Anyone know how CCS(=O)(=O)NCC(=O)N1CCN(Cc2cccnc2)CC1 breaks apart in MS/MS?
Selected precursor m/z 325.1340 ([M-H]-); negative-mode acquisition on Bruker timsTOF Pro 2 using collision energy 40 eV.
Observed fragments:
63.9621 (129), 79.9809 (88), 92.0503 (90), 93.0015 (1000), 93.0077 (204), 108.0132 (133), 117.0473 (82), 119.0617 (410), 165.0333 (43), 203.0940 (29), 325.1334 (156)
CCS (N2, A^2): 180.8
